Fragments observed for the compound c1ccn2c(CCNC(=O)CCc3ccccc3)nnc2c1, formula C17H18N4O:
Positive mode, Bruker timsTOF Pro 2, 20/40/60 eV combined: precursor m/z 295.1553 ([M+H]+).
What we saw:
- +++ (>30%): 295.1557 [C17H19N4O+] / 163.0985 [C8H11N4+] / 146.0718 [C8H8N3+] / 93.0450
- ++ (5-30%): 134.0718 [C7H8N3+] / 105.0703 [C8H9+] / 94.0523 / 85.0762
